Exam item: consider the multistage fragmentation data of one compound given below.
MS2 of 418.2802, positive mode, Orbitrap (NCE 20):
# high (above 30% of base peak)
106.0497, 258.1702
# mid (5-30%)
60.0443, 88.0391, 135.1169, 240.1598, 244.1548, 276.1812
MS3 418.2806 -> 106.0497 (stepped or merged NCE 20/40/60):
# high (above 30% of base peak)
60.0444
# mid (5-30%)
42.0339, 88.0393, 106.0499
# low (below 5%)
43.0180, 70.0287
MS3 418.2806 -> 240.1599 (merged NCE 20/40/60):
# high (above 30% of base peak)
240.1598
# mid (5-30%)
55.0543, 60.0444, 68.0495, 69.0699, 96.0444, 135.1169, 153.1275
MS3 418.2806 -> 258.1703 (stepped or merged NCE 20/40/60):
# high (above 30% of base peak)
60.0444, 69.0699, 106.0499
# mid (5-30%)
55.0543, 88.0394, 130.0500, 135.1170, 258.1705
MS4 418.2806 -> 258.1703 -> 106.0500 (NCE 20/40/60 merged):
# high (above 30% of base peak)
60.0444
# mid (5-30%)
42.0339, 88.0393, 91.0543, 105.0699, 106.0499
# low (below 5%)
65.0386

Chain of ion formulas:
C21H40NO7+ -(C18H32O4)-> C3H8NO3+
C21H40NO7+ -(C8H18O4)-> C13H22NO3+
C21H40NO7+ -(C8H16O3)-> C13H24NO4+ -(C10H16O)-> C3H8NO3+
- Identify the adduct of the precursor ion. [M+H]+
- Which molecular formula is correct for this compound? C21H39NO7
- Top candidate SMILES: CC(C)CCCCC(CC(=O)NC(CO)C(=O)O)OC(=O)CC(O)CCC(C)C
